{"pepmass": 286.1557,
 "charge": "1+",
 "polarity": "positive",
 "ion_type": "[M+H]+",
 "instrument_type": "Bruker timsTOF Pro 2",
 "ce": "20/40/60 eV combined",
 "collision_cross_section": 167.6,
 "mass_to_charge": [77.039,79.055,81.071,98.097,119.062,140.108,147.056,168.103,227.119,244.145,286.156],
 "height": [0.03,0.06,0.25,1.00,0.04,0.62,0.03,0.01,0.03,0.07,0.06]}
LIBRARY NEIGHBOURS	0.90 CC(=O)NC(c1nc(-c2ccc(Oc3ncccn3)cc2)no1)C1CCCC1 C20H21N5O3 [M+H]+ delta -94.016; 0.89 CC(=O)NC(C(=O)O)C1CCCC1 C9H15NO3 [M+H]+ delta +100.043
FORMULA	C16H19N3O2
RDBE	9
SMILES	CC(=O)NC(c1nc(-c2ccccc2)no1)C1CCCC1
